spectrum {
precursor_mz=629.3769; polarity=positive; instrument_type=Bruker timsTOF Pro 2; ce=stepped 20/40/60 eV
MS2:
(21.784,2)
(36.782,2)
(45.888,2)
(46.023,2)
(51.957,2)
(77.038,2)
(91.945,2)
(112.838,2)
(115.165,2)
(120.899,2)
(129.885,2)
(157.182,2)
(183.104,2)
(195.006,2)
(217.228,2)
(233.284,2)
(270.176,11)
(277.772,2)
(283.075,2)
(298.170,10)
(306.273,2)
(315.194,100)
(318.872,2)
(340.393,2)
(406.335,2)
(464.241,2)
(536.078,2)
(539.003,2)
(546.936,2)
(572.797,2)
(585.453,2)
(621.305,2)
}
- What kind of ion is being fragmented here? [2M+H]+
- Based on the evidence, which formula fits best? C16H22N6O
- Structural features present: lactam; pyrazole; pyrimidine
- Propose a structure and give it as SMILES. CC(C)c1cc(NC2CCC(=O)NC2c2cnn(C)c2)ncn1
- Title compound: (5R,6S)-6-(1-methyl-1H-pyrazol-4-yl)-5-{[6-(propan-2-yl)pyrimidin-4-yl]amino}piperidin-2-one
